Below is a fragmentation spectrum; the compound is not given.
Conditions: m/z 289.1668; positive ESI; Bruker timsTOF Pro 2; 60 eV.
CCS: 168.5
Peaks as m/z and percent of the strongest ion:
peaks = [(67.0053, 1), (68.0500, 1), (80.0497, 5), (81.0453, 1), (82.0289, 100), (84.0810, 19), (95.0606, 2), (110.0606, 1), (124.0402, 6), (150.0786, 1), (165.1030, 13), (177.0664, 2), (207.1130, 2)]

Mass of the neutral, [M+H]+ basis: 289.1668 - 1.0073 = 288.1595 Da
Elemental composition C15H20N4O2 (+3.1 ppm, RDBE 8), picked from 16 formulas within 10 ppm.
Proposed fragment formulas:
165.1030 C9H13N2O+, loss of C6H8N2O
124.0402 C6H6NO2+, loss of C9H15N3
84.0810 C5H10N+, loss of C10H11N3O2
82.0289 C4H4NO+, loss of C11H17N3O
80.0497 C5H6N+, loss of C10H15N3O2
These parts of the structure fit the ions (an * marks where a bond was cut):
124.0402 *C(=O)c1c(C)noc1C
84.0810 *CC1CCCN1*
80.0497 *CC1CCCN1*
Pretty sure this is Cc1cnn(CC2CCCN2C(=O)c2c(C)noc2C)c1 - formula checks out as C15H20N4O2.
